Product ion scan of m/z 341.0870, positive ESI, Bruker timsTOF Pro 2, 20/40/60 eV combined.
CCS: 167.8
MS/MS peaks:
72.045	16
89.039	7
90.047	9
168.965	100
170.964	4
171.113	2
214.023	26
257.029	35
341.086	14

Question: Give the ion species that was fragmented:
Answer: [M+H]+
Question: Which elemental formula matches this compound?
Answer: C15H21BrN2O2
Question: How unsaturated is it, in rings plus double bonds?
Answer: 6
Question: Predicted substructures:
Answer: urea; benzene ring; aryl bromide
Question: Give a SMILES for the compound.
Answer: CN(C)C(=O)N(Cc1cccc(Br)c1)C1CCOCC1
